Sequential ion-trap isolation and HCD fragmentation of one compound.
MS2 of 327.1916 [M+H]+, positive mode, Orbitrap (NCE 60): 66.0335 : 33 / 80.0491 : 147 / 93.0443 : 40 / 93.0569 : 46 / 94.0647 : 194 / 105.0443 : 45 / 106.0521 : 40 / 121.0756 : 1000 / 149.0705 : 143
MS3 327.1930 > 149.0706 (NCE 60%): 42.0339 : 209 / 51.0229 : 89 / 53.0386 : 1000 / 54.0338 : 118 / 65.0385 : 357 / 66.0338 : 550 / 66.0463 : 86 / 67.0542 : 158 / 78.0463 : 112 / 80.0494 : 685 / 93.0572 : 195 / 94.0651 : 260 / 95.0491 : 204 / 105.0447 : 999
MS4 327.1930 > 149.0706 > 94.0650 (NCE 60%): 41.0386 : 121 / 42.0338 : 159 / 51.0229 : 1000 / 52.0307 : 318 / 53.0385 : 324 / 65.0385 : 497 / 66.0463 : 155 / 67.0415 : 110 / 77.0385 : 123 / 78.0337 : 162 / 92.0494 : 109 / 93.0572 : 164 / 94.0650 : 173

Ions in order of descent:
C17H23N6O+ -(C9H14N4)-> C8H9N2O+ -(C2HNO)-> C6H8N+
FORMULA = C17H22N6O
NAME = 4-[1-(5-cyclopropyl-1-methyl-1H-pyrazole-4-carbonyl)piperidin-3-yl]pyrimidin-2-amine
SMILES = Cn1ncc(C(=O)N2CCCC(c3ccnc(N)n3)C2)c1C1CC1
